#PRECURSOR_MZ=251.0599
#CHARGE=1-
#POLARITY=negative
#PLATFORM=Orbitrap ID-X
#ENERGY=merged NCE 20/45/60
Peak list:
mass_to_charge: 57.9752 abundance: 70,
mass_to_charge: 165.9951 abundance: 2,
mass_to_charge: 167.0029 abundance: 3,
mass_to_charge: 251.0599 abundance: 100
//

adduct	[M-H]-
candidate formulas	C7H10F2N4O4 (+0.7 ppm), C5H12F4N4OS (+1.5 ppm), C10H12N4O2S (-3.7 ppm), C10H18ClO3P (-4.1 ppm), C8H6F2N8 (-4.7 ppm); 11 CHNOPSFCl formulas within 5 ppm
formula	C10H12N4O2S
rdbe	7
smiles	O=c1[nH]c(=S)n(CC2CCCO2)c2nc[nH]c12
